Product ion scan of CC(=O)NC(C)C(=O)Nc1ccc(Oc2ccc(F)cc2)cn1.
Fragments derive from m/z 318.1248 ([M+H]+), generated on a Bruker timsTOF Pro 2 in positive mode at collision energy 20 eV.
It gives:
strong (>30%): 205.078 300.115
medium (5-30%): 318.126
weak (<5%): 86.061 114.056 229.078 276.115
CCS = 176.6
